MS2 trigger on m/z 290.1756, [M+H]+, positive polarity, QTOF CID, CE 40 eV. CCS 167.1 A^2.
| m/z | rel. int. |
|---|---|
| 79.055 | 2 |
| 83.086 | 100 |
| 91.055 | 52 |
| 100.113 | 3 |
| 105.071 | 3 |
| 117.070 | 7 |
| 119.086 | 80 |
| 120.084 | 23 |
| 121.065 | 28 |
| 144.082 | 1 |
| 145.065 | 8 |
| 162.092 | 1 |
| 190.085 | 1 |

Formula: C17H23NO3
Smiles: CC(CC(=O)NC1CCCCC1)(C(=O)O)c1ccccc1
